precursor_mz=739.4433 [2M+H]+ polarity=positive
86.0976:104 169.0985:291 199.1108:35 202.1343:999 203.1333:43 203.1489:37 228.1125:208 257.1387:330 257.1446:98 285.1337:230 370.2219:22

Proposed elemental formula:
C20H27N5O2
For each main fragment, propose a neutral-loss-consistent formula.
285.1337 C15H17N4O2+; 257.1387 C14H17N4O+; 228.1125 C13H14N3O+; 202.1343 C12H16N3+; 169.0985 C8H13N2O2+
DBE:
10
Compound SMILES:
O=C(CNC(=O)N1CCN(c2cccc3[nH]ccc23)CC1)N1CCCCC1
MS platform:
Bruker timsTOF Pro 2
Energy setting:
60 eV
CCS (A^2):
275.4
